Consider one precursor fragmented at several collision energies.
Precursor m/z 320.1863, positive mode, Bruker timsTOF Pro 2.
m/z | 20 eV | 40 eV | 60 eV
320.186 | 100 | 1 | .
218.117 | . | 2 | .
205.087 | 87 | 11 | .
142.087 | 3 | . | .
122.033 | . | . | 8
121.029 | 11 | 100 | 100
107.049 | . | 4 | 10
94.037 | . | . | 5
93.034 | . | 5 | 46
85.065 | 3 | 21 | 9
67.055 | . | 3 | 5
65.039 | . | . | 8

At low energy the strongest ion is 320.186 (C18H26NO4+), but at high energy 121.029 (C7H5O2+) outgrows it.
Adduct: [M+H]+
Fragment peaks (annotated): 205.087 C12H13O3+, 121.029 C7H5O2+, 93.034 C6H5O+, 85.065 C5H9O+
Proposed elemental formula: C18H25NO4
What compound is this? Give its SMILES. CC1(C)CN(C(=O)c2ccc(OCC3CCCO3)cc2)CCO1
